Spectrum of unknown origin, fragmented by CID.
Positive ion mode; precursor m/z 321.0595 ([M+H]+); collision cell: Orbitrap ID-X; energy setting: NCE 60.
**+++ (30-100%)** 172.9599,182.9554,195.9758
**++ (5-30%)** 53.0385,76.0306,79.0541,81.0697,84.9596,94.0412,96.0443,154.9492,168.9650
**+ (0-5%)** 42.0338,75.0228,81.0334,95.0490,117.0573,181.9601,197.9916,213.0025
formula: C15H17BrN2O
smiles: CC(=NNC(=O)C1CC12CCC2)c1ccc(Br)cc1
